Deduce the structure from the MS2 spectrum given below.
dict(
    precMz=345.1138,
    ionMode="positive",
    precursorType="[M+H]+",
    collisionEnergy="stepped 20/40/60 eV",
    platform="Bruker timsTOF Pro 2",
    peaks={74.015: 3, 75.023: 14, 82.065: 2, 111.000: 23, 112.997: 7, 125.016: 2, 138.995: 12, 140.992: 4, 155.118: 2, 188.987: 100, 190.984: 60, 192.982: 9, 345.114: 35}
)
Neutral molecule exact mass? 344.1058. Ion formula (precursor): C16H23Cl2N2O2+. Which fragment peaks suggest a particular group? 125.016 = chlorobenzyl. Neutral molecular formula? C16H22Cl2N2O2. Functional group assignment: amide, methoxy, tertiary amine, benzene ring, piperidine, aryl chloride. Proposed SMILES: CNC(=O)CC1CCN(Cc2cc(Cl)c(OC)cc2Cl)CC1.
